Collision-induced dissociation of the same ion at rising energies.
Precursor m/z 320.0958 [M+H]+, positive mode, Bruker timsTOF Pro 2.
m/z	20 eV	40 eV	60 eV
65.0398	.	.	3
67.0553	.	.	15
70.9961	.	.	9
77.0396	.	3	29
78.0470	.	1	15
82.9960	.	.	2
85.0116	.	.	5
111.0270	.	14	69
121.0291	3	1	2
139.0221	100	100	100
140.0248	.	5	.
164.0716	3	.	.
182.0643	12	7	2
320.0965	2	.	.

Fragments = 182.0643 C9H12NOS+, 139.0221 C7H7OS+, 111.0270 C6H7S+, 78.0470 C6H6+, 77.0396 C6H5+, 67.0553 C5H7+
Formula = C16H17NO4S
Smiles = Cc1cc(C(=O)NCCOc2ccc(C(=O)O)cc2)c(C)s1
